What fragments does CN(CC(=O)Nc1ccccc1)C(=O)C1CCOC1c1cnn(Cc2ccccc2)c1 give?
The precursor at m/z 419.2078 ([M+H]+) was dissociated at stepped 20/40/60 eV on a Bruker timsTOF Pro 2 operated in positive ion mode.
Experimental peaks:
abundant, >30%: m/z 91.0546 [C7H7+]; 140.0712 [C7H10NO2+]; 168.0662 [C8H10NO3+]; 255.1133 [C15H15N2O2+]; 97.0289 [C5H5O2+]; 165.1031 [C9H13N2O+]; 326.1499 [C18H20N3O3+]
less abundant, 5-30%: m/z 112.0761 [C6H10NO+]; 419.2083 [C24H27N4O3+]; 69.0336 [C4H5O+]; 185.0714 [C11H9N2O+]
low abundance, <5%: m/z 171.0926 [C11H11N2+]
CCS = 199.7
